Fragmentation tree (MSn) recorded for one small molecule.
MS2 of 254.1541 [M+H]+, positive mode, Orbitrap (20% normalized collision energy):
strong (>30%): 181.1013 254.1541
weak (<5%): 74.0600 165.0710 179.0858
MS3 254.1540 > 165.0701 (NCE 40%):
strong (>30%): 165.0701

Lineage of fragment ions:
C17H20NO+ -(C4H11NO)-> C13H9+
Formula: C17H19NO
Name: Nefopam
Smiles: CN1CCOC(c2ccccc2)c2ccccc2C1
